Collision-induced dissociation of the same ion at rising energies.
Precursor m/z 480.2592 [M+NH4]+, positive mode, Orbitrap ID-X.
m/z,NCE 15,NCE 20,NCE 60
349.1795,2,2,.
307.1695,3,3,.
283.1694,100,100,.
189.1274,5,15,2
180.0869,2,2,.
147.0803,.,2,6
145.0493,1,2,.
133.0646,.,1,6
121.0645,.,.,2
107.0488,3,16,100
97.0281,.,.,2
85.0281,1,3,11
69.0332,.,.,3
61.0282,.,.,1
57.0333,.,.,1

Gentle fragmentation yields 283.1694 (C19H23O2+) as the main ion, while stronger fragmentation makes 107.0488 (C7H7O+) the main ion.
Which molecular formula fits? C25H34O8
SMILES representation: c1cc(CCCCC(CCc2ccc(O)cc2)OC2OC(CO)C(O)C(O)C2O)ccc1O
Record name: (2r,3r,4s,5s,6r)-2-[1,7-bis(4-hydroxyphenyl)heptan-3-yloxy]-6-(hydroxymethyl)oxane-3,4,5-triol
Detected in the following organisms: Parthenocissus tricuspidata, Acer maximowiczianum, among others
